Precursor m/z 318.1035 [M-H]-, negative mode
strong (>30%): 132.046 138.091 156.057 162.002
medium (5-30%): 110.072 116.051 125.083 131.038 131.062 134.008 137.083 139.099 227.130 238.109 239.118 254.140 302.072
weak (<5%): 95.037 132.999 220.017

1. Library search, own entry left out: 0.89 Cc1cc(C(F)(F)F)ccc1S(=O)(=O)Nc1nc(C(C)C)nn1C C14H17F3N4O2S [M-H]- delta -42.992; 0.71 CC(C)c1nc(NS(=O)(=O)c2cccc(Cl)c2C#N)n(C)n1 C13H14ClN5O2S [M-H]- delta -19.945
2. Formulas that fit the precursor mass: C14H17N5O2S (+1.5 ppm), C9H12F3N9O (-2.9 ppm), C10H23ClFN3O3S (-7.8 ppm), C9H15F2N9S (-9.8 ppm); 54 CHNOPSFCl formulas within 10 ppm
3. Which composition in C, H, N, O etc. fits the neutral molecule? C14H17N5O2S
4. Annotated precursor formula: C14H16N5O2S-
5. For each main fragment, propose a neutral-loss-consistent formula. 162.002 C8H4NOS-, 139.099 C6H11N4-, 134.008 C7H4NS-
6. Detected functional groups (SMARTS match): nitrile, sulfonamide, benzene ring
7. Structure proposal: Cc1cc(C#N)ccc1S(=O)(=O)Nc1nc(C(C)C)nn1C
8. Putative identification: 4-cyano-2-methyl-N-[1-methyl-3-(propan-2-yl)-1H-1,2,4-triazol-5-yl]benzene-1-sulfonamide
9. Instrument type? Bruker timsTOF Pro 2
10. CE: 40 eV
11. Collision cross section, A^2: 172.8
